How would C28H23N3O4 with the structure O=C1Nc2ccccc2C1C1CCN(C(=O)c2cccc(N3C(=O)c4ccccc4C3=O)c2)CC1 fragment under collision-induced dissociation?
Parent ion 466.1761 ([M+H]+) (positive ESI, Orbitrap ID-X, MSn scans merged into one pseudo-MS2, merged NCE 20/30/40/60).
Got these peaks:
55.054;0.07 <C4H7+>, 104.026;0.10 <C7H4O+>, 117.057;0.11 <C8H7N+>, 139.054;0.32 <C11H7+>, 140.049;0.27 <C10H6N+>, 145.076;0.13 <C9H9N2+>, 166.065;0.52 <C12H8N+>, 194.060;0.22 <C13H8NO+>, 199.123;0.49 <C13H15N2+>, 222.055;0.79 <C14H8NO2+>, 250.050;1.00 <C15H8NO3+>, 466.176;0.12 <C28H24N3O4+>
